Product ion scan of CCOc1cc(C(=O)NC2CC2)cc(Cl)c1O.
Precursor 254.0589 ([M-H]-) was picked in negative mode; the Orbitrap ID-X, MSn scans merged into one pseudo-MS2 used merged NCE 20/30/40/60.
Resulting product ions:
| m/z | rel. int. |
|---|---|
| 41.998 | 6 |
| 65.003 | 7 |
| 78.011 | 3 |
| 79.019 | 3 |
| 105.022 | 8 |
| 107.014 | 4 |
| 133.017 | 2 |
| 141.983 | 4 |
| 142.991 | 10 |
| 149.012 | 3 |
| 155.998 | 21 |
| 169.978 | 2 |
| 189.043 | 6 |
| 225.020 | 100 |
| 226.027 | 48 |
| 254.058 | 46 |
